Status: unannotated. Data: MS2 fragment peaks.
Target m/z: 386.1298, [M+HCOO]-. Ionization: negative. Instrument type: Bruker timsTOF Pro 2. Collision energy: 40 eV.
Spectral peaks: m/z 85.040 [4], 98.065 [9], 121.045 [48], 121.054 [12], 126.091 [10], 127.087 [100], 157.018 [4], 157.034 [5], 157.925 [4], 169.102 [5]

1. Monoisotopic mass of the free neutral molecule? 341.1306
2. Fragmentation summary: 127.087 C6H11N2O-, 126.091 C7H12NO-, 121.045 C8H6F-
3. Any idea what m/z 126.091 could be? C7H12NO-
4. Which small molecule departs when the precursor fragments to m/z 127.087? C11H11ClFNO3
5. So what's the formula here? C16H21ClFN3O2
6. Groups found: amide; secondary amine; benzene ring; piperidine; aryl fluoride; aryl chloride
7. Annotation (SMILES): CC(NCC(=O)N1CCCC(C(N)=O)C1)c1ccc(F)c(Cl)c1
